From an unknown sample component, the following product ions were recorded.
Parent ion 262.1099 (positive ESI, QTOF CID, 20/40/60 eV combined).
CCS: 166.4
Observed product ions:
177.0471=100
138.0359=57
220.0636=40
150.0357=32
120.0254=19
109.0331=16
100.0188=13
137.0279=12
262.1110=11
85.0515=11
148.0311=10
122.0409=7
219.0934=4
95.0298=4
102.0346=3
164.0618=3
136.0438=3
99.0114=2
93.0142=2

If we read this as [M+H]+, the neutral should be 262.1099 - 1.0073 = 261.1026 Da.
18 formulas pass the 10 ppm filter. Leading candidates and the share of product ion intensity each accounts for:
C12H12FN5O +0.1 ppm, 87%
C11H19NO4S -3.3 ppm, 74%
C15H11N5 +4.5 ppm, 67%
Assigning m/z 95.0298 as C6H4F+ works for C12H12FN5O; the same peak has no subformula in C11H19NO4S.
Top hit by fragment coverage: C12H12FN5O [+0.1 ppm, RDBE 9]
Explaining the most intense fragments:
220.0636 C9H7FN5O+, loss of propene (C3H6)
150.0357 C8H5FNO+, loss of C4H8N4
138.0359 C7H5FNO+, loss of C5H8N4
120.0254 C7H3FN+, loss of C5H10N4O
109.0331 C6H4FN+, loss of C6H9N4O
Explained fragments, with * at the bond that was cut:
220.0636 *n1nnnc1COc1ccc(C#N)c(F)c1
150.0357 *COc1ccc(C#N)c(F)c1
138.0359 *Oc1ccc(C#N)c(F)c1
120.0254 *c1ccc(C#N)c(F)c1
Formula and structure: C12H12FN5O; CCCn1nnnc1COc1ccc(C#N)c(F)c1
